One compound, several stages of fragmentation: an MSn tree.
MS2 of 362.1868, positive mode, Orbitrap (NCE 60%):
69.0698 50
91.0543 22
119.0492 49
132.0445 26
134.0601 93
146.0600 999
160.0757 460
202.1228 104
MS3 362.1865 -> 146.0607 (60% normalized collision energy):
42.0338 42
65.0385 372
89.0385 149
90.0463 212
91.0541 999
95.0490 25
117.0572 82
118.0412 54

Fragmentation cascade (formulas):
C22H24N3O2+ -(C13H16N2O)-> C9H8NO+
What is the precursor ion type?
[M+H]+
Top-ranked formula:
C22H23N3O2
SMILES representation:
CC(C)CC(C(=O)Nc1ccc2[nH]ccc2c1)N1Cc2ccccc2C1=O
